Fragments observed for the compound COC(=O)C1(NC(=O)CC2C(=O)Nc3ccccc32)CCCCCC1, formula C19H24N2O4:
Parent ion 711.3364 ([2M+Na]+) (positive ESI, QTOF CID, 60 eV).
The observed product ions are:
112.1121 ... 11 (C7H14N+); 285.1605 ... 19 (C17H21N2O2+); 367.1629 ... 100 (C19H24N2NaO4+)
